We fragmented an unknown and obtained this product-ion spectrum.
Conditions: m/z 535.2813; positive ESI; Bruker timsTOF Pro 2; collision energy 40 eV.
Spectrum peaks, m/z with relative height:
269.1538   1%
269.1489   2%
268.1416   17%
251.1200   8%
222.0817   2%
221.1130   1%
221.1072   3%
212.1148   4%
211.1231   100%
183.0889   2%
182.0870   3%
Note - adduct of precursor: [2M+H]+
Composition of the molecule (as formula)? C16H17N3O
Proposed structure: CCn1c2ccccc2c2cc(NC(=O)CN)ccc21
